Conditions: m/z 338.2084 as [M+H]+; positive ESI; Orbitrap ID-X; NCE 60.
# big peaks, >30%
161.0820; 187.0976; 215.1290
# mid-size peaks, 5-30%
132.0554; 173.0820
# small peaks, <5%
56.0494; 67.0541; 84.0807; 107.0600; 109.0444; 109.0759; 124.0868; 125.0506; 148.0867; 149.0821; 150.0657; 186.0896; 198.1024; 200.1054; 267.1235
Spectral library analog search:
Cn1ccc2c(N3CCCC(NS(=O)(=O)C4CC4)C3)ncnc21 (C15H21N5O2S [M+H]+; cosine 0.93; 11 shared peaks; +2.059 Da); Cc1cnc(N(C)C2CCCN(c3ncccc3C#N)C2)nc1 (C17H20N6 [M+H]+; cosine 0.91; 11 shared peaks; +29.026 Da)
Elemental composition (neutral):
C18H23N7
Peak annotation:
215.1290 C12H15N4+; 187.0976 C10H11N4+; 173.0820 C9H9N4+; 161.0820 C8H9N4+; 132.0554 C7H6N3+
List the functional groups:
piperidine; pyrimidine
Proposed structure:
Cn1ccc2c(N3CCCC(N(C)c4ncc(C)cn4)C3)ncnc21
